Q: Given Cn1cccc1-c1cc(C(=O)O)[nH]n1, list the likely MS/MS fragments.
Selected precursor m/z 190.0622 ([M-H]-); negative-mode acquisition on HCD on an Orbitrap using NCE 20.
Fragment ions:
40.019 / 26; 105.045 / 9; 146.072 / 100 [C8H8N3-]; 190.062 / 4 [C9H8N3O2-]
